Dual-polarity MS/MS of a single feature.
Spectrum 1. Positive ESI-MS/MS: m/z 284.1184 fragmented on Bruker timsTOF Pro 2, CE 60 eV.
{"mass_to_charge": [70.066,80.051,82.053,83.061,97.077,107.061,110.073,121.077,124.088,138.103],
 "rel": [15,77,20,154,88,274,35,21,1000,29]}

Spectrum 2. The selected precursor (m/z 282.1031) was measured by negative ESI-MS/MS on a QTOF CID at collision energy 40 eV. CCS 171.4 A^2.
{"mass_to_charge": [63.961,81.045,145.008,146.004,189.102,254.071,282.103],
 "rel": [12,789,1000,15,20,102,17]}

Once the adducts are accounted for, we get 283.1111 from 284.1184 as [M+H]+; 283.1104 from 282.1031 as [M-H]-.
FORMULA: C11H17N5O2S
FRAGMENTS: from the [M+H]+ precursor, 124.088 C6H10N3+; 107.061 C6H7N2+; 97.077 C5H9N2+; 83.061 C4H7N2+; 80.051 C5H6N+
SMILES: CCn1nc(C)c(NS(=O)(=O)c2ccnn2C)c1C
NAME: N-(1-ethyl-3,5-dimethyl-1H-pyrazol-4-yl)-1-methyl-1H-pyrazole-5-sulfonamide
